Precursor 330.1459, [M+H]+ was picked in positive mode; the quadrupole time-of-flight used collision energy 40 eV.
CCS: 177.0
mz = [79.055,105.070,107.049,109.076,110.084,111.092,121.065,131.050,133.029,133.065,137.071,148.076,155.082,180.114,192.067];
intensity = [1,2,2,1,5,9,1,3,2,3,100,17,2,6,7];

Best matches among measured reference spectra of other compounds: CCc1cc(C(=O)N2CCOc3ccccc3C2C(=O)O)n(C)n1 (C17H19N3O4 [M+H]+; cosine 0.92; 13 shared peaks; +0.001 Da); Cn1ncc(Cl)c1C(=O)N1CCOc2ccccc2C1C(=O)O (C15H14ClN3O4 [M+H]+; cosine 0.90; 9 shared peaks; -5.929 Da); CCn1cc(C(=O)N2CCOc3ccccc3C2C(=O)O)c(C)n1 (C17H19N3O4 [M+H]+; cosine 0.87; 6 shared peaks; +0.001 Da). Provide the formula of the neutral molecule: C17H19N3O4. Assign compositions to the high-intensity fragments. 192.067 C10H10NO3+, 180.114 C9H14N3O+, 148.076 C9H10NO+, 137.071 C7H9N2O+, 111.092 C6H11N2+. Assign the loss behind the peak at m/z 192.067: C7H10N2O. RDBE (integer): 10. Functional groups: carboxylic acid, amide, benzene ring, pyrazole. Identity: 4-(1,3,5-trimethyl-1H-pyrazole-4-carbonyl)-2,3,4,5-tetrahydro-1,4-benzoxazepine-5-carboxylic acid. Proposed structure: C1(C(=O)O)c2ccccc2OCCN1C(=O)c1c(C)nn(C)c1C.
